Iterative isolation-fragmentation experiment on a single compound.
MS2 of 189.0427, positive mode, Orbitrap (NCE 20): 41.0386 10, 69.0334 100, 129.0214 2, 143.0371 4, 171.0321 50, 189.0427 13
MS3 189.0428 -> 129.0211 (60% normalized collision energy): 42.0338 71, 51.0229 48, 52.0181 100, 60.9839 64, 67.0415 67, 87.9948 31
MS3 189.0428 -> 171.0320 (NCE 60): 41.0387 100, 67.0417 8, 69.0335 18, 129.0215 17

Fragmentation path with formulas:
C7H10ClN2O2+ -(C2H4O2)-> C5H6ClN2+
C7H10ClN2O2+ -(H2O)-> C7H8ClN2O+
{"adduct": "[M+H]+", "formula": "C7H9ClN2O2", "smiles": "CC(Cn1cc(Cl)cn1)C(=O)O"}
